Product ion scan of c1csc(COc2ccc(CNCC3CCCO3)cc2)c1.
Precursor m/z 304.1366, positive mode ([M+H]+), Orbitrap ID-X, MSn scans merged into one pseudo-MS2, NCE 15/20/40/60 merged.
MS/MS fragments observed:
ABUNDANT: 97.0104 [C5H5S+]
LESS ABUNDANT: 44.9793; 53.0385 [C4H5+]; 203.0524 [C12H11OS+]
LOW ABUNDANCE: 68.9792
